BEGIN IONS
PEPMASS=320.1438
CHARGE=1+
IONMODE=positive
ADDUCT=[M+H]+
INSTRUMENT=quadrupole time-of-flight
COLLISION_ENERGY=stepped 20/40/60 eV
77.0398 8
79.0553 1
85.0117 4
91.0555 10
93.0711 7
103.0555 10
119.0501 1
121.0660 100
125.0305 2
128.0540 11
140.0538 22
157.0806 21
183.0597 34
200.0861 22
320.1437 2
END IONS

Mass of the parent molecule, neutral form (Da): 319.1354. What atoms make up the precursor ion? C16H22N3O2S+. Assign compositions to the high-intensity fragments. 200.0861 C8H14N3OS+, 183.0597 C8H11N2OS+, 157.0806 C7H13N2S+, 140.0538 C7H10NS+, 128.0540 C6H10NS+, 121.0660 C8H9O+, 103.0555 C8H7+, 91.0555 C7H7+. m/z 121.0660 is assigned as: C8H9O+. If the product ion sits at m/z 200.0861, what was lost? C8H8O. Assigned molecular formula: C16H21N3O2S. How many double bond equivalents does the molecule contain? 8. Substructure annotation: urea; furan; thiazole. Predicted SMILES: CCc1nc(CCNC(=O)NC2CCCc3occc32)cs1.
